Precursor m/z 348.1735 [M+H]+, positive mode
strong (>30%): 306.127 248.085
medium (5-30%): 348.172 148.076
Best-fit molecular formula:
C18H25N3O2S
Which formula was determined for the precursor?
C18H26N3O2S+
Major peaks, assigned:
306.127 C15H20N3O2S+, 248.085 C12H14N3OS+
Structure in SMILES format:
CC(C)Sc1nc(N2CCOCC2)c2c(c1C#N)CC(C)(C)OC2
MS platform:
Orbitrap ID-X
CE:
NCE 30
